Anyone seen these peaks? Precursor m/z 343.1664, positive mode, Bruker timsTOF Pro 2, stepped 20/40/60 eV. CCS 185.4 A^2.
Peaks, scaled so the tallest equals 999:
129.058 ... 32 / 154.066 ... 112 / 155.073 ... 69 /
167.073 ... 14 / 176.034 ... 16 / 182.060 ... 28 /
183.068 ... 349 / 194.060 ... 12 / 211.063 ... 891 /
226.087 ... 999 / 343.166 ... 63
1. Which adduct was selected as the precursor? [M+H]+
2. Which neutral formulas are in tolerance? C11H24ClFN6O3 (+2.6 ppm), C19H22N2O4 (+3.4 ppm), C16H26ClF3O2 (+5.2 ppm); 56 CHNOPSFCl formulas within 10 ppm
3. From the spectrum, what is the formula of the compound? C19H22N2O4
4. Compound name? N-[(3-hydroxyoxolan-3-yl)methyl]-2-[(2-methoxyphenyl)amino]benzamide
5. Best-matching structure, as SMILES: COc1ccccc1Nc1ccccc1C(=O)NCC1(O)CCOC1
